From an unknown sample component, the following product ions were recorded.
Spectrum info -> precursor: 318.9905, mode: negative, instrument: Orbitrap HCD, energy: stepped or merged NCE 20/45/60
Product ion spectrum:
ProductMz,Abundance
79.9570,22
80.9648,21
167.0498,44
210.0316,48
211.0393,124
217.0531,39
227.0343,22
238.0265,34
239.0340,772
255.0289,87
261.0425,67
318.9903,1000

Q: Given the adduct [M-H]-, what is the neutral mass? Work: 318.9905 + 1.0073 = 319.9978 Da.
Of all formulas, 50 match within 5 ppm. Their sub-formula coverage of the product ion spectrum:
C9H9ClN4O5S -1.4 ppm, 70%
C12H10F2O4S2 -3.4 ppm, 92%
C14H8O7S -4.1 ppm, 92%
Tied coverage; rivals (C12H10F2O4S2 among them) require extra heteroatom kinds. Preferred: C14H8O7S, -4.1 ppm, RDBE 11.
Major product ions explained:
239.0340 C14H7O4-, loss of sulfur trioxide (O3S)
238.0265 C14H6O4-, loss of HO3S
211.0393 C13H7O3-, loss of CO4S
210.0316 C13H6O3-, loss of CHO4S
167.0498 C12H7O-, loss of C2O6S
It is 3-Alizarinsulfonic acid, C14H8O7S; SMILES string O=C1c2ccccc2C(=O)c2c1cc(S(=O)(=O)O)c(O)c2O.
Identify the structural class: Benzenoids > Anthracenes > Anthraquinones
